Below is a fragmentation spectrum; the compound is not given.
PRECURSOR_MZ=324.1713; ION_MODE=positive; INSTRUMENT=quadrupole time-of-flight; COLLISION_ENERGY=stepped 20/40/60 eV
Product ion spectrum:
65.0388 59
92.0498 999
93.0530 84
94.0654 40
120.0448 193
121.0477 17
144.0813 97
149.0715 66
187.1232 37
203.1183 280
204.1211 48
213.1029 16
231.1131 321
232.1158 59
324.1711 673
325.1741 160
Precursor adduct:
[M+H]+
Looking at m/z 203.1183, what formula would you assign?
C12H15N2O+
m/z 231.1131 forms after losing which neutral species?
C6H7N
Molecular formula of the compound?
C19H21N3O2
Ring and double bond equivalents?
11
Functional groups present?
amide, benzene ring, pyridine, piperidine
Structure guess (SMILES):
c1(NC(=O)C2CCN(C(=O)c3cccc(C)n3)CC2)ccccc1
